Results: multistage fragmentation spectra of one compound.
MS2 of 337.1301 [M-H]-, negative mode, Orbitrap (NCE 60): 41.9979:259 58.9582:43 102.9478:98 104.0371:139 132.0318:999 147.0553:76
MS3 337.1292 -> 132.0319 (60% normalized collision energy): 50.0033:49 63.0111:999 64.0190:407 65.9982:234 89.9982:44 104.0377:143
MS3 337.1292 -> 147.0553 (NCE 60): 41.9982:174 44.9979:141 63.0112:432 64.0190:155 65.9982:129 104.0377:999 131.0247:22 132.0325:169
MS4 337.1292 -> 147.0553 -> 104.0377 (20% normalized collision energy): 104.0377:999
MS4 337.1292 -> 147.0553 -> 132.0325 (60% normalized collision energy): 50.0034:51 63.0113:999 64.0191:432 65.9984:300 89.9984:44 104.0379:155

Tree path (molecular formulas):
C18H17N4O3- -(C11H13N2O2)-> C7H4N2O-
C18H17N4O3- -(C10H10N2O2)-> C8H7N2O- -(C2H3O)-> C6H4N2-
C18H17N4O3- -(C10H10N2O2)-> C8H7N2O- -(CH3)-> C7H4N2O-
Formula: C18H18N4O3
Smiles: O=C(N)C(Cc1ccccc1)NC(=O)c1cnn2ccc(OC)cc12
